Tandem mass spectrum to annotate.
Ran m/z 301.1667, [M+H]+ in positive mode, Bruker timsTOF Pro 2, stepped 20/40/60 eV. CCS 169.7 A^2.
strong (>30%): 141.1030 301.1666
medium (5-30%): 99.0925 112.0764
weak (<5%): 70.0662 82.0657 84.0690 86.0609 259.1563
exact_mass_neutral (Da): 300.1586. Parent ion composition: C16H21N4O2+. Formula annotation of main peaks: 141.1030 C7H13N2O+, 112.0764 C6H10NO+, 99.0925 C5H11N2+, 86.0609 C4H8NO+. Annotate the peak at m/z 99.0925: C5H11N2+. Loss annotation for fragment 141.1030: C9H8N2O. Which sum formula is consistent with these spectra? C16H20N4O2. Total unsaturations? 9. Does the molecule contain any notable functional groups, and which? amide, tertiary amine, nitrile, benzene ring, piperazine. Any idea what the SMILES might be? CC(=O)N1CCN(CCC(=O)Nc2ccccc2C#N)CC1.
